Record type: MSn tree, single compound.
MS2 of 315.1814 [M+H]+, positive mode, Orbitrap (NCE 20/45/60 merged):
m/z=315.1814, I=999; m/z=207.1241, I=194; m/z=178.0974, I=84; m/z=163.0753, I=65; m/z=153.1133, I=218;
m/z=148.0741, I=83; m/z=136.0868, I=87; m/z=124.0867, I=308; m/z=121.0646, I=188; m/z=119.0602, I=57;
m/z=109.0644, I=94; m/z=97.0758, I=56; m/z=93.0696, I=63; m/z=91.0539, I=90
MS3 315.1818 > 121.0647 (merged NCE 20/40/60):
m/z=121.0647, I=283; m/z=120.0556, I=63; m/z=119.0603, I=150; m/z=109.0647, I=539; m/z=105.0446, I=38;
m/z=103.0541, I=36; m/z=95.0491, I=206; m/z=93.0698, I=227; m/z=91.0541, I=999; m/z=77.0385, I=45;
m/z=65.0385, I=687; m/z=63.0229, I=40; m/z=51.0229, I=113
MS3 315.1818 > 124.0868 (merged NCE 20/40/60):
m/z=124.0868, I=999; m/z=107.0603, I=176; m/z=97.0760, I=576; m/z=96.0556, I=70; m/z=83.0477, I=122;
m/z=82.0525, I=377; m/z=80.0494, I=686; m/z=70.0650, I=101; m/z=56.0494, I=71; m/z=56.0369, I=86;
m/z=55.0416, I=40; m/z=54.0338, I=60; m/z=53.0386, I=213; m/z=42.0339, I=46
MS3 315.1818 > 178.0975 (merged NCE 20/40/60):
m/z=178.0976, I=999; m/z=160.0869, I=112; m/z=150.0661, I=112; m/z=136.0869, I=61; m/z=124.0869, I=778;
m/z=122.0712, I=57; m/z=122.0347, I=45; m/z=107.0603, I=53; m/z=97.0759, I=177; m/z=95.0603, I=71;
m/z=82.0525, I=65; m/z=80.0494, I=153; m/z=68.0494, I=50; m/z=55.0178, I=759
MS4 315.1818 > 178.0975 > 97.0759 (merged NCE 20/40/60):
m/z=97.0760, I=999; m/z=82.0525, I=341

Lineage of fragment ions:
C17H23N4O2+ -(C9H14N4O)-> C8H9O+
C17H23N4O2+ -(C11H13NO2)-> C6H10N3+
C17H23N4O2+ -(C8H11NO)-> C9H12N3O+
1. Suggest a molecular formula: C17H22N4O2
2. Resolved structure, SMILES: Cc1cccc(OCCC(=O)Nc2cn[nH]c2C2CCNC2)c1
